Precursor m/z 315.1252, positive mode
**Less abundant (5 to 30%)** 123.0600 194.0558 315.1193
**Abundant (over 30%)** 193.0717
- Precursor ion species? [M+H]+
- Neutral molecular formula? C16H15FN4O2
- Precursor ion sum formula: C16H16FN4O2+
- Which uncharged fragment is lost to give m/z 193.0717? C8H7F
- Functional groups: amide, methoxy, benzene ring, imidazole, aryl fluoride
- Report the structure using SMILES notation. COc1ccc2nc(C(=O)NC(C)c3ccc(F)cc3)cn2n1
- MS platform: Orbitrap ID-X
- CE: NCE 15%
